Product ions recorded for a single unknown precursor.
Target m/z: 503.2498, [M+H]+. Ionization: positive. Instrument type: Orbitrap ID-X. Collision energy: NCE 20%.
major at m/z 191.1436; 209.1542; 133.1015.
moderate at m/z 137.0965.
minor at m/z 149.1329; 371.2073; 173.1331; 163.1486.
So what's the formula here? C24H38O11. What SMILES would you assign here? CC1=CC(=O)CC(C)(C)C1C=CC(C)OC1OC(COC2OCC(O)C(O)C2O)C(O)C(O)C1O. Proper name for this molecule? Eriojaposide A.
